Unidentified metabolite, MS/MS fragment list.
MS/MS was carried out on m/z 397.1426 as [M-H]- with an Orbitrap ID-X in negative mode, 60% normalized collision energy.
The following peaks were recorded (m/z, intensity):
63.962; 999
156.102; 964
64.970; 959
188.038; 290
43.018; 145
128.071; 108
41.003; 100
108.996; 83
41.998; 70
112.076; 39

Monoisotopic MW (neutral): 398.1512. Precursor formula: C18H25N2O6S-. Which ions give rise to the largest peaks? 156.102 C8H14NO2-; 64.970 HO2S-; 63.962 O2S-. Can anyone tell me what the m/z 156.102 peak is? C8H14NO2-. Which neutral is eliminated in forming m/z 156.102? C10H11NO4S. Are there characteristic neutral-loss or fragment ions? 41.998 = cyanate. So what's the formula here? C18H26N2O6S. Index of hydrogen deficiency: 7. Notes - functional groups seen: ester, amide, methoxy, sulfonamide, benzene ring, piperidine. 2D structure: CCOC(=O)C1CCN(S(=O)(=O)CCNC(=O)c2ccc(OC)cc2)CC1.
